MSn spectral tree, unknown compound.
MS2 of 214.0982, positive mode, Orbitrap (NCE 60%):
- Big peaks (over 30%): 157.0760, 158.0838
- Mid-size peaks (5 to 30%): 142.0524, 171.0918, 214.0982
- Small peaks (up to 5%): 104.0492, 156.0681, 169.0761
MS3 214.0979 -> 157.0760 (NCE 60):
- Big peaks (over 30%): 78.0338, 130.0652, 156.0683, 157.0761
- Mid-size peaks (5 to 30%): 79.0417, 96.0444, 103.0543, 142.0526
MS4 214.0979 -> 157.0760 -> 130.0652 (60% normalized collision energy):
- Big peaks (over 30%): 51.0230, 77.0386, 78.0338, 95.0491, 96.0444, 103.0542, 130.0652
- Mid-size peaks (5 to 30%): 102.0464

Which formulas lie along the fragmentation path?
C12H12N3O+ -(C2H3NO)-> C10H9N2+ -(CHN)-> C9H8N+
What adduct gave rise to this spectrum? [M+H]+. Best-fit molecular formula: C12H11N3O. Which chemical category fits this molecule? Pyrrolopyridines. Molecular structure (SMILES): O=C1NCCc2[nH]c(-c3ccncc3)cc21.
